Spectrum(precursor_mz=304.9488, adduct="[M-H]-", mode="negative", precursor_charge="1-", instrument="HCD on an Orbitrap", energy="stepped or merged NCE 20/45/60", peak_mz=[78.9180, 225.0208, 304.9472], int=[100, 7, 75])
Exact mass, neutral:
305.9559
What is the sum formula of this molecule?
C13H8BrClN2
Connectivity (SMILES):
Clc1ccc2nc(-c3cccc(Br)c3)[nH]c2c1
